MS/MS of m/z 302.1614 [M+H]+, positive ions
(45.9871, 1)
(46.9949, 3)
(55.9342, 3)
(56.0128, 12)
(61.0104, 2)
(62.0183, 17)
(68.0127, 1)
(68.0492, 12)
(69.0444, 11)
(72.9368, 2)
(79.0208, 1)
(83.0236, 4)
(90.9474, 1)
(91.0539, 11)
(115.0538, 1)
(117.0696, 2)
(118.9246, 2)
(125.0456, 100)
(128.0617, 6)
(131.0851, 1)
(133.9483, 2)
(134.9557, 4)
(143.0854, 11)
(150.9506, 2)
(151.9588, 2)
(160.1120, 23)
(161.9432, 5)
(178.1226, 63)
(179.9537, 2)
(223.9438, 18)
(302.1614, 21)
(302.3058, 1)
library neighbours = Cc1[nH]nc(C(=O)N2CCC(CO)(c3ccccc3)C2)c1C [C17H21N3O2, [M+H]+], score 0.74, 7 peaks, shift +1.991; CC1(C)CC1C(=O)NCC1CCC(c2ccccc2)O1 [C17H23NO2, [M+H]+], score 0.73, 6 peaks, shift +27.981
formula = C15H19N5O2
smiles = Cn1nncc1NC(=O)N1CC(O)C(Cc2ccccc2)C1
name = rac-(3R,4S)-3-benzyl-4-hydroxy-N-(1-methyl-1H-1,2,3-triazol-5-yl)pyrrolidine-1-carboxamide
instrument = Orbitrap ID-X
collision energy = stepped or merged NCE 20/30/60
